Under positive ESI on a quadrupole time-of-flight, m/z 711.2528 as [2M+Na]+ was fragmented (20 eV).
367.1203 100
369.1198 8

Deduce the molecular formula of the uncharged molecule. C17H20N4O2S.
